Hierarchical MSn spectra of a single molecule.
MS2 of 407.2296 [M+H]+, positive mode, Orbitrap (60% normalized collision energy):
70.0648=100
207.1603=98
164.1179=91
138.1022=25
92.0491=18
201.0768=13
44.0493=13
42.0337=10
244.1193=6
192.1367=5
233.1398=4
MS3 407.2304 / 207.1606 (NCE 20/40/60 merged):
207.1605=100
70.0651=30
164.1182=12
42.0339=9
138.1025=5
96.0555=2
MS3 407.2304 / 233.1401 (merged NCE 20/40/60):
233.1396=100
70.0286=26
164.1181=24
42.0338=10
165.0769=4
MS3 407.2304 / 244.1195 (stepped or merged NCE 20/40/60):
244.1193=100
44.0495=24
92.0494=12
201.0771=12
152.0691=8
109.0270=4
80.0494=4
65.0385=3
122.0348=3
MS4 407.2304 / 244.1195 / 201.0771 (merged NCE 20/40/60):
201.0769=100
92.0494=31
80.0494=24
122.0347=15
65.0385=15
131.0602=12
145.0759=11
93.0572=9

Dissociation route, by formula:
C21H27N8O+, minus C10H8N4O gives C11H19N4+
C21H27N8O+, minus C9H10N4 gives C12H17N4O+
C21H27N8O+, minus C9H13N3 gives C12H14N5O+, minus C2H5N gives C10H9N4O+
1. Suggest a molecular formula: C21H26N8O
2. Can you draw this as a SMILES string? CC1c2nnc(C3CCCC3)n2CCN1C(=O)Nc1ccn(Cc2ccncc2)n1
